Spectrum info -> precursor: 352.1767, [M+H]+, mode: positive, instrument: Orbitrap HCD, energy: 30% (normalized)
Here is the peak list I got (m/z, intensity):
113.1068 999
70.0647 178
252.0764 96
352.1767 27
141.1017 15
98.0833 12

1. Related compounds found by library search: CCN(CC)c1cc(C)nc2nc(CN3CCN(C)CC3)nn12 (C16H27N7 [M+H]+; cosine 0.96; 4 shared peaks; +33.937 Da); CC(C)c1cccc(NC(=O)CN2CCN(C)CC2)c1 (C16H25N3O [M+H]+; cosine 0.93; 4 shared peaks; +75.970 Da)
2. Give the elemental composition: C19H21N5O2
3. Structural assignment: CN1CCN(CC(=O)N2c3ccccc3C(=O)Nc3cccnc32)CC1
4. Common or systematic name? pirenzepine
